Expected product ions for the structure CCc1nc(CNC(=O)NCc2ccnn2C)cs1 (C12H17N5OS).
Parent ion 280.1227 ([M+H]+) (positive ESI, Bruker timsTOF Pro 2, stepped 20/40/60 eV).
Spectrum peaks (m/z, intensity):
126.0375	999
95.0605	530
143.0642	473
70.9951	223
169.0440	120
112.0872	40
220.0906	34
280.1239	27
138.0666	25
83.0601	22
